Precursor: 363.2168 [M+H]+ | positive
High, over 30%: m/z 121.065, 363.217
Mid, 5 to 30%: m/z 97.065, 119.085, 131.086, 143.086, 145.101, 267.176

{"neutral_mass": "362.2093", "formula": "C21H30O5", "np_class": "Terpenoids > Steroids", "smiles": "OC1CC2(C)C(CCC2(O)C(=O)CO)C2CCC3=CC(=O)CCC3(C)C12", "name": "hydrocortisone", "reported_from": "Homo sapiens", "instrument": "Orbitrap ID-X", "collision_energy": "NCE 20/30/60 merged"}
